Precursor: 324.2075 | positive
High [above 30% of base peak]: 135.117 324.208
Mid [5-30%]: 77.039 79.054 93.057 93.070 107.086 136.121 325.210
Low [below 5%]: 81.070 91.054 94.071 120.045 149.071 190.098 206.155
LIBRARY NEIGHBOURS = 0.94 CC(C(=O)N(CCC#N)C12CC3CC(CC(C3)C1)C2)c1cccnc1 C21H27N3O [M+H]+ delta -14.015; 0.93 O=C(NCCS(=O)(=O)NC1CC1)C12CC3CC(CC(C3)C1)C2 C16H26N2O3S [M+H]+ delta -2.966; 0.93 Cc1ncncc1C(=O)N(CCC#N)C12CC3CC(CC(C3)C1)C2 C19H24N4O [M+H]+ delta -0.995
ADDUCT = [M+H]+
FORMULA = C20H25N3O
PRECURSOR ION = C20H26N3O+
FRAGMENTS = 135.117 C10H15+, 120.045 C7H6NO+, 107.086 C8H11+, 93.070 C7H9+, 93.057 C6H7N+, 81.070 C6H9+, 79.054 C6H7+, 77.039 C6H5+
SMILES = c1ccncc1CC(=O)N(CCC#N)C12CC3CC(CC(C3)C1)C2
INSTRUMENT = Bruker timsTOF Pro 2
COLLISION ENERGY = stepped 20/40/60 eV
CCS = 181.7
